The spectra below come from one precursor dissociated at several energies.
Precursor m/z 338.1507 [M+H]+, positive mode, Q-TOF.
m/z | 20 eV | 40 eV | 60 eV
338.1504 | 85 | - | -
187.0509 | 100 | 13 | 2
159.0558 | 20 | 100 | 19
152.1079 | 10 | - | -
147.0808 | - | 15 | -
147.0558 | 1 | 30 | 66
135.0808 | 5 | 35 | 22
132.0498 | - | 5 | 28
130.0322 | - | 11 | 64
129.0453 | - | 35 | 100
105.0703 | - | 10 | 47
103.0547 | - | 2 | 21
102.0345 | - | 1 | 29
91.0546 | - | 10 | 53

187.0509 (C10H7N2O2+) dominates at low energy and 129.0453 (C8H5N2+) at high energy.
Main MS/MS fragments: 187.0509 C10H7N2O2+; 159.0558 C9H7N2O+; 152.1079 C9H14NO+; 147.0808 C10H11O+; 147.0558 C8H7N2O+; 135.0808 C9H11O+; 129.0453 C8H5N2+; 105.0703 C8H9+
Top-ranked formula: C19H19N3O3
Which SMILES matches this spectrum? COc1ccccc1CCNC(=O)Cn1cnc2ccccc2c1=O
